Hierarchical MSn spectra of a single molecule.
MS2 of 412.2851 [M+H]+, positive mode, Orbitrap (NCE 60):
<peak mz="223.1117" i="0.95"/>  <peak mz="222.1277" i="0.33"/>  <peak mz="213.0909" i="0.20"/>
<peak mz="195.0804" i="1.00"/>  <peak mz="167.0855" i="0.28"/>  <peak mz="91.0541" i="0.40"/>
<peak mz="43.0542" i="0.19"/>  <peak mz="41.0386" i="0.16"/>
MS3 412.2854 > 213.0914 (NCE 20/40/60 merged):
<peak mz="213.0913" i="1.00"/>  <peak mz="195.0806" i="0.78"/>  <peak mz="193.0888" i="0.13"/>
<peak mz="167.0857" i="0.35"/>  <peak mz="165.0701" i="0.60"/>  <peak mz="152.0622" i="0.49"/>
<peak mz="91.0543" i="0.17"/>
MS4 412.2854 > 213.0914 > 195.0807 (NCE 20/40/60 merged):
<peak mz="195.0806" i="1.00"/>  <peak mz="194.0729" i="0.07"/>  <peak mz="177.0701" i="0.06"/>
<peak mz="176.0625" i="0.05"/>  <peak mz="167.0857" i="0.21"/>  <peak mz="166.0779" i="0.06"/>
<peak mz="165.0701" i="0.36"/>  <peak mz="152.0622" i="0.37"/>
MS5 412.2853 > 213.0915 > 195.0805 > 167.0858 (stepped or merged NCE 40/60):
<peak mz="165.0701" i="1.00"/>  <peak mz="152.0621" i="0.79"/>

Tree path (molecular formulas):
C26H38NO3+ -(C12H25NO)-> C14H13O2+ -(H2O)-> C14H11O+ -(CO)-> C13H11+
- Which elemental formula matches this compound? C26H37NO3
- Compound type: Benzenoids > Benzene and substituted derivatives > Diphenylmethanes
- Structure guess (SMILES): CC(C)C(=O)Oc1ccc(CO)cc1C(CCN(C(C)C)C(C)C)c1ccccc1
- Compound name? Fesoterodine
